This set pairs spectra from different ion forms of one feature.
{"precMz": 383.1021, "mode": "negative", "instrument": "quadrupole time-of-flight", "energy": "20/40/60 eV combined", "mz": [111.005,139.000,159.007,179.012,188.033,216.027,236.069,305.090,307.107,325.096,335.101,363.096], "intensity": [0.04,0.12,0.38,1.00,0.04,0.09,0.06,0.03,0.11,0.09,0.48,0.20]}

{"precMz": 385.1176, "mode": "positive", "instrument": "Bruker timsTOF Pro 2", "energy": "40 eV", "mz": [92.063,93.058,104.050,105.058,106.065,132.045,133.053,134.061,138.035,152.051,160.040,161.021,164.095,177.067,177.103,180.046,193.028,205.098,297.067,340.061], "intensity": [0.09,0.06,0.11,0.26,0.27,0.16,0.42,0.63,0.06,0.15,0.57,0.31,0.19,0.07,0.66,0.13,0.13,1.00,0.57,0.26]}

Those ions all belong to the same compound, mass 384.1094 from 383.1021 as [M-H]-; 384.1103 from 385.1176 as [M+H]+.
{"formula": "C18H16F4N2O3", "fragments": "from the [M+H]+ precursor, 297.067 C16H10FN2O3+; 177.103 C10H13N2O+; 160.040 C9H6NO2+; 134.061 C8H8NO+; 133.053 C8H7NO+", "smiles": "CCNC(=O)c1cccc(NC(=O)COc2ccc(C(F)(F)F)cc2F)c1"}
